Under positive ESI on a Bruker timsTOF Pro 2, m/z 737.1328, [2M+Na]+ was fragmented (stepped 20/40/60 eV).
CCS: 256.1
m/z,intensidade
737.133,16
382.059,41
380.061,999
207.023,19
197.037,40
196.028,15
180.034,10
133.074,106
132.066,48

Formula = C15H17ClFN3O2S
Fragments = 380.061 C15H17ClFN3NaO2S+; 133.074 C6H10N2Na+
Rdbe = 8
Smiles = CC(C)n1cnc(S(=O)(=O)N2CCCc3cc(Cl)cc(F)c32)c1
Name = 6-chloro-8-fluoro-1-{[1-(propan-2-yl)-1H-imidazol-4-yl]sulfonyl}-1,2,3,4-tetrahydroquinoline
